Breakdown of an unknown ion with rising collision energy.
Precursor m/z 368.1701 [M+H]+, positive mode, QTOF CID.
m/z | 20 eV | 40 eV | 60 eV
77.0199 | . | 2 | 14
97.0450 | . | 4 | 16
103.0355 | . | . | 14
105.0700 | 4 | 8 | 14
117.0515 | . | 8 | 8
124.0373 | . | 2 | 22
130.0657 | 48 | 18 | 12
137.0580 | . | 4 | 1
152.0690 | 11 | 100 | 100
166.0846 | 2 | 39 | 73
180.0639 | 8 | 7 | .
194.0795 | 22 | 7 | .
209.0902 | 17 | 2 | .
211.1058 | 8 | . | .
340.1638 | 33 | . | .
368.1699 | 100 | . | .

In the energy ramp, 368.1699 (C17H21F3N5O+) starts as the base peak and 152.0690 (C6H9F3N+) ends as it.
{"fragments": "194.0795 C8H11F3NO+; 166.0846 C7H11F3N+; 152.0690 C6H9F3N+; 124.0373 C4H5F3N+; 105.0700 C8H9+; 103.0355 C5H5F2+; 97.0450 C6H6F+; 77.0199 C3H3F2+", "formula": "C17H20F3N5O", "smiles": "Cc1ccc(Cc2nnn(CC(=O)N3CCCC(C(F)(F)F)C3)n2)cc1"}
